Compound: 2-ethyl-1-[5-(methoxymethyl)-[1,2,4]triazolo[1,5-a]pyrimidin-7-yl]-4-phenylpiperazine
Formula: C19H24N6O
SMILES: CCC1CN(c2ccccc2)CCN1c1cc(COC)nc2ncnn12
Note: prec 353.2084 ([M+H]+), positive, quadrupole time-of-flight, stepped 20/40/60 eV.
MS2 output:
104.050 : 37 / 118.066 : 28 / 120.082 : 81 / 121.052 : 45 / 132.082 : 38 / 144.082 : 59 / 145.089 : 72 / 147.093 : 41 / 174.078 : 61 / 174.129 : 85
175.086 : 58 / 192.089 : 36 / 206.105 : 169 / 353.211 : 1000
CCS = 188.7
